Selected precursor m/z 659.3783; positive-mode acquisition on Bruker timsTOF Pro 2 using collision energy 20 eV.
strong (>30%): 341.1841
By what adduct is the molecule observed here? [2M+Na]+. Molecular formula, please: C18H26N2O3. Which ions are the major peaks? 341.1841 C18H26N2NaO3+.
